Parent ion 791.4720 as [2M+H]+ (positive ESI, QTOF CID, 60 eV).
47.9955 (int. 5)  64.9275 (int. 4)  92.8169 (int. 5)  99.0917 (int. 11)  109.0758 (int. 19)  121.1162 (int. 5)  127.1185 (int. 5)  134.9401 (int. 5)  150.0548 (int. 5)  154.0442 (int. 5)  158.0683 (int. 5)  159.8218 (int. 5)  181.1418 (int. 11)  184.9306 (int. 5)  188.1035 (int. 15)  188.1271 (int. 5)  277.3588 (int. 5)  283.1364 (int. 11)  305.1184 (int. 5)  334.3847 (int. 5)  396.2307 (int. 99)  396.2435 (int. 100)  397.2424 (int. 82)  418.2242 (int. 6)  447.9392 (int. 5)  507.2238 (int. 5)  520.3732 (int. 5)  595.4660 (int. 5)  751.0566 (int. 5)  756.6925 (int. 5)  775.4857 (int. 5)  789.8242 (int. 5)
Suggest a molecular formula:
C22H29N5O2
Compound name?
1-(2-phenylacetyl)-N-(2-{5H,6H,7H,8H,9H-[1,2,4]triazolo[4,3-a]azepin-3-yl}ethyl)pyrrolidine-2-carboxamide
Structure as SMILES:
O=C(NCCc1nnc2n1CCCCC2)C1CCCN1C(=O)Cc1ccccc1
